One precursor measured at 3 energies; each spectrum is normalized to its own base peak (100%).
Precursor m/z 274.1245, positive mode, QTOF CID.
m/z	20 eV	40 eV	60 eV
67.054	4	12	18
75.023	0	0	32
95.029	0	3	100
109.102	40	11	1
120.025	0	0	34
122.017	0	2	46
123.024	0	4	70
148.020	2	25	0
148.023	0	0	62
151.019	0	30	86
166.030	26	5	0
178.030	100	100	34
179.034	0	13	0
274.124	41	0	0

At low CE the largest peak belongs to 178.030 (C9H5FNO2+); by high CE, 95.029 (C6H4F+) is largest.
Adduct: [M+H-H2O]+
Formula: C16H18FNO3
Smiles: O=C1c2ccc(F)cc2C(=O)N1CC(O)CC1CCCC1
Name: 2-(3-cyclopentyl-2-hydroxypropyl)-5-fluoro-2,3-dihydro-1H-isoindole-1,3-dione
